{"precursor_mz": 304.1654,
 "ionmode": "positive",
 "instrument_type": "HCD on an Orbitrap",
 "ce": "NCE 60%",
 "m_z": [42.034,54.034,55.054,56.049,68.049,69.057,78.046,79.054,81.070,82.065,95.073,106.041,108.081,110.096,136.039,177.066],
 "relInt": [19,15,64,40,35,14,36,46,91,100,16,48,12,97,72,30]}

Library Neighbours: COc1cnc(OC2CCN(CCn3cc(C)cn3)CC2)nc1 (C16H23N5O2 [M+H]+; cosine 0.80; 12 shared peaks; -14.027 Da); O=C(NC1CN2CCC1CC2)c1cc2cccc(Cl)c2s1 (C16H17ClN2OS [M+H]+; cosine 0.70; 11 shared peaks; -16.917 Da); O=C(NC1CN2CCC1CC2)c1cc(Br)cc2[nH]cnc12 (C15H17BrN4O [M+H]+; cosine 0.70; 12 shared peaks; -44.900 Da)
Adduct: [M+H]+
Candidate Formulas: C14H23F2N3S (+0.2 ppm), C16H21N3O3 (-0.6 ppm), C13H25ClF3NO (+1.5 ppm), C8H23ClFN7O2 (-1.5 ppm), C9H21N9OS (-2.8 ppm); 12 CHNOPSFCl formulas within 5 ppm
Formula: C16H21N3O3
Smiles: CN(C(=O)Cc1ccc([N+](=O)[O-])cc1)C1CN2CCC1CC2
